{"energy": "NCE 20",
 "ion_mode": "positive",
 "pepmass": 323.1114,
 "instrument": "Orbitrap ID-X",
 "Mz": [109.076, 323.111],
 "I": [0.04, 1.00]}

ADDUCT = [M+H]+
NEUTRAL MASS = 322.1041
PRECURSOR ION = C15H14F3N4O+
FORMULA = C15H13F3N4O
GROUPS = benzene ring; imidazole; trifluoromethyl
SMILES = CCc1nccn1Cc1nc(-c2cccc(C(F)(F)F)c2)no1
